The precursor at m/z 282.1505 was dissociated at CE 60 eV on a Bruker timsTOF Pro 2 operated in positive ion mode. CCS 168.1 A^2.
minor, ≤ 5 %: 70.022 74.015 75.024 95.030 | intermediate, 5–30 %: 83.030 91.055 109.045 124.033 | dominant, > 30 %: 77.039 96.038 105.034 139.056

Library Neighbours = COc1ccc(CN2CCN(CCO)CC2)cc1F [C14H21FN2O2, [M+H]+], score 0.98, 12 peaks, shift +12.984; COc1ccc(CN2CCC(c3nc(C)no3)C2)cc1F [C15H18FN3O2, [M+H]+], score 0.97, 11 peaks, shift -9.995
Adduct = [M+H]+
Neutral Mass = 281.1427
Formula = C15H20FNO3
Fragments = 139.056 C8H8FO+; 124.033 C7H5FO+; 96.038 C6H5F+
Smiles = COc1ccc(CNC(=O)C2CCCOC2C)cc1F
